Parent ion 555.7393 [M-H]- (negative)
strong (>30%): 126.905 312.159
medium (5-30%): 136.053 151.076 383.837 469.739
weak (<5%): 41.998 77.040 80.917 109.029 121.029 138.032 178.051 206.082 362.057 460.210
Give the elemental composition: C9H6I3NO3. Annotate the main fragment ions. 469.739 C6H3I3N-, 383.837 C8H4I2NO-, 126.905 I-. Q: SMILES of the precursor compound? CC(=O)Nc1c(I)cc(I)c(C(=O)O)c1I. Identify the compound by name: Acetrizoic acid. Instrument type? Orbitrap ID-X, MSn scans merged into one pseudo-MS2. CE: NCE 15/20/40/60 merged.
